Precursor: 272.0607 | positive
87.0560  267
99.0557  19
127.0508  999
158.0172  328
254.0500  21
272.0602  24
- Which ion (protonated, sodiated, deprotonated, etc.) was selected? [M+H]+
- Formula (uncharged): C11H11ClFN3O2
- Annotate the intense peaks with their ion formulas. 158.0172 C7H6ClFN+, 127.0508 C5H7N2O2+, 87.0560 C3H7N2O+
- Resolved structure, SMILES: O=C(CNc1cccc(Cl)c1F)N1CCNC1=O
- Compound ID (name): 1-{2-[(3-chloro-2-fluorophenyl)amino]acetyl}imidazolidin-2-one
- MS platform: Bruker timsTOF Pro 2
- Energy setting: 20 eV
- Collision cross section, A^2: 157.8
